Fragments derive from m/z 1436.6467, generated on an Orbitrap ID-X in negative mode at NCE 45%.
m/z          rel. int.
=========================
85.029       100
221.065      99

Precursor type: [M]-
Predicted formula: C67H104O33
Determine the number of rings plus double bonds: 16
